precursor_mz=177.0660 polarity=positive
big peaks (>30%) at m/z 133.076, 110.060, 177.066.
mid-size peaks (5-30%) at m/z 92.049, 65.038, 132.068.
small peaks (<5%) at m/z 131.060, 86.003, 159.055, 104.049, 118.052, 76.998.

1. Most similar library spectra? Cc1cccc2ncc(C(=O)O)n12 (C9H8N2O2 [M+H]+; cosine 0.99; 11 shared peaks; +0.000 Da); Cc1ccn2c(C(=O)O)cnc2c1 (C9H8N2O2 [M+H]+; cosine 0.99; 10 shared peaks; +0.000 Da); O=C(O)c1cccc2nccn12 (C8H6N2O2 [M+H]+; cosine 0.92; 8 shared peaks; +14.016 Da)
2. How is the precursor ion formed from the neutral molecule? [M+H]+
3. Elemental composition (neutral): C9H8N2O2
4. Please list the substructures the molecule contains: carboxylic acid; pyridine; imidazole
5. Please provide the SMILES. Cc1ccc2ncc(C(=O)O)n2c1
6. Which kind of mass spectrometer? Orbitrap ID-X
7. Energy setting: NCE 45
